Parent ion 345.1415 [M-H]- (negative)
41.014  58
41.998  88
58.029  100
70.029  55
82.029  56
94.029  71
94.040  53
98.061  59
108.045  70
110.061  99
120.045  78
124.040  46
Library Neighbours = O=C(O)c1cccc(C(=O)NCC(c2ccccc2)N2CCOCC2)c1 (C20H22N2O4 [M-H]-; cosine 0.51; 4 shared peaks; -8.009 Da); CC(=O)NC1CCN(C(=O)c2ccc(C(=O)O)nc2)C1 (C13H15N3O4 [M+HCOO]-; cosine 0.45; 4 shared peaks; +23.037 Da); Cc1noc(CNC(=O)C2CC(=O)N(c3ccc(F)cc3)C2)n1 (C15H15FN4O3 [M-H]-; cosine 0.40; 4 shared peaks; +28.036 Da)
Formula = C13H22N4O7
Fragments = 120.045 C7H6NO-, 110.061 C6H8NO-, 108.045 C6H6NO-, 98.061 C5H8NO-, 82.029 C4H4NO-, 58.029 C2H4NO-, 41.998 CNO-, 41.014 CHN2-
Groups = carboxylic acid; amide; alcohol; methoxy; guanidine
Name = Laninamivir
Smiles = COC(C(O)CO)C1OC(C(=O)O)=CC(N=C(N)N)C1NC(C)=O
Instrument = Orbitrap ID-X
Collision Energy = 60% (normalized)
